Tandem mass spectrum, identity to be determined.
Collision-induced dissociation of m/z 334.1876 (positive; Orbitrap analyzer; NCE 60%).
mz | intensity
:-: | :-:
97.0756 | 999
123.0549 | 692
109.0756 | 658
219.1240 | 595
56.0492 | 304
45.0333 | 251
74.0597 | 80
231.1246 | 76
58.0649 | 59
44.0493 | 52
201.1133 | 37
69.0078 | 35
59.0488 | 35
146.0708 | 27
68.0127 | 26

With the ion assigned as [M+H]+, the free molecule has mass 334.1876 - 1.0073 = 333.1803.
Within 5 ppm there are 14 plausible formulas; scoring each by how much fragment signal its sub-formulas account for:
C16H23N5O3 +0.7 ppm, 100%
C11H24ClN9O +3.3 ppm, 83%
C10H24N9O2P +3.8 ppm, 99%
Going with C16H23N5O3 here - most fragments fit it, +0.7 ppm off, RDBE 8.
Can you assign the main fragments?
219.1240 C11H15N4O+, loss of C5H9NO2
123.0549 C6H7N2O+, loss of C10H17N3O2
109.0756 C6H9N2+, loss of C10H15N3O3
97.0756 C5H9N2+, loss of C11H15N3O3
56.0492 C3H6N+, loss of C13H18N4O3
Parts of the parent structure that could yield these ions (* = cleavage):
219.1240 *n1c(-n2nc(C)cc2C)nc(CC)cc1=O
123.0549 *c1nc(CC)cc(=O)n1*
97.0756 *n1nc(C)cc1C
Our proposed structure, CCc1cc(=O)n(CC(=O)NCCOC)c(-n2nc(C)cc2C)n1, matches the formula C16H23N5O3.
